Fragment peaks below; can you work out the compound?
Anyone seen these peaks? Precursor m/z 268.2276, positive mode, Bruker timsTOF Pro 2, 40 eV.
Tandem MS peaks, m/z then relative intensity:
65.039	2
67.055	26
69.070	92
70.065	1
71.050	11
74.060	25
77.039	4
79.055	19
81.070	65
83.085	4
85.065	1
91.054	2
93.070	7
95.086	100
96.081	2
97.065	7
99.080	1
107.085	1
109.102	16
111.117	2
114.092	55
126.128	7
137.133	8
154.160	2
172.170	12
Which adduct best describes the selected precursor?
[M+H]+
Elemental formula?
C16H29NO2
In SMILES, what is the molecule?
CCC(CC)C1CC(NC(=O)C2CCCC2)CCO1
